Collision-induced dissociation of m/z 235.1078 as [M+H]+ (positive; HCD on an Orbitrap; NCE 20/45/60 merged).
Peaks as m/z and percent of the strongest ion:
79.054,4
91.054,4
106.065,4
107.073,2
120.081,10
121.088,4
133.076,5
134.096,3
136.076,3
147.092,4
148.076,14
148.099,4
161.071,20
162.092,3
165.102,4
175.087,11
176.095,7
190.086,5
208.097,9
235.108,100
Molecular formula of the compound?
C12H14N2O3
SMILES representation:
Cc1nc2onc(C)c2c(C)c1CCC(=O)O
What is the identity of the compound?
3-{trimethyl-[1,2]oxazolo[5,4-b]pyridin-5-yl}propanoic acid
